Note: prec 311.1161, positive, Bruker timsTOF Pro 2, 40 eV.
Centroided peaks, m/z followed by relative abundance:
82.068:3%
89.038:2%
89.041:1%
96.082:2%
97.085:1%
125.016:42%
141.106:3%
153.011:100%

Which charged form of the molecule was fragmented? [M+NH4]+. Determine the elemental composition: C11H14F3N3OS. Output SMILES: C(=O)(NC1CC1C)N(C)Cc1nc(C(F)(F)F)cs1.
